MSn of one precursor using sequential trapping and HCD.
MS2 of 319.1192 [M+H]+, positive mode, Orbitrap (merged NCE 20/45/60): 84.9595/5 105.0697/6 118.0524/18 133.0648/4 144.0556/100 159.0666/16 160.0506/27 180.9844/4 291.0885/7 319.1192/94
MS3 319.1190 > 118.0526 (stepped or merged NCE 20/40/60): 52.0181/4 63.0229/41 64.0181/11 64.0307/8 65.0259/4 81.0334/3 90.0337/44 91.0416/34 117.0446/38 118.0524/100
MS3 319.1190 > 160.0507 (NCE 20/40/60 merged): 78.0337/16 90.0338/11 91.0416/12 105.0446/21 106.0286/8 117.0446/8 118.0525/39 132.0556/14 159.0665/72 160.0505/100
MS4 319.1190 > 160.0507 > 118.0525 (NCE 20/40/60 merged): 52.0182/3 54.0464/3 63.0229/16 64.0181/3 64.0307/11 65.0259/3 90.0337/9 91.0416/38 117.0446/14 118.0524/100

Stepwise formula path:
C18H15N4O2+ -(C11H9N2O2)-> C7H6N2+
Question: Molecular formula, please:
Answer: C18H14N4O2
Question: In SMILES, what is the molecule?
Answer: c1ccc2c(c1)OCCC2c1nc(-c2ccc3nc[nH]c3c2)no1
